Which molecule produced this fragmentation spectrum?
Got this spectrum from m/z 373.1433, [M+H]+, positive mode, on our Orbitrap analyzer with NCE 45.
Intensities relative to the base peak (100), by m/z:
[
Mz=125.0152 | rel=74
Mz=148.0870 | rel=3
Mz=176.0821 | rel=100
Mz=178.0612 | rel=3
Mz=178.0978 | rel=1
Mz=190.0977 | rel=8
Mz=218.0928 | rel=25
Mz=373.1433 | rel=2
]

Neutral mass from [M+H]+: 373.1433 - 1.0073 = 372.1360 Da.
Taking C19H21ClN4O2 from the 54 candidates at 5 ppm (+1.9 ppm error, RDBE 11).
Formulas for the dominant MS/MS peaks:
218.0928 C11H12N3O2+, loss of C8H10ClN
190.0977 C10H12N3O+, loss of C9H10ClNO
176.0821 C9H10N3O+, loss of C10H12ClNO
148.0870 C8H10N3+, loss of C11H12ClNO2
125.0152 C7H6Cl+, loss of C12H16N4O2; chlorobenzyl
Each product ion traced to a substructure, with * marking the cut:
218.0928 *C(=O)CCc1c(C)nc2cc(=O)[nH]n2c1C
190.0977 *CCc1c(C)nc2cc(=O)[nH]n2c1C
176.0821 *Cc1c(C)nc2cc(=O)[nH]n2c1C
125.0152 *Cc1ccc(Cl)cc1
Best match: C(Cc1c(C)nc2cc(=O)[nH]n2c1C)C(=O)N(C)Cc1ccc(Cl)cc1 [C19H21ClN4O2]
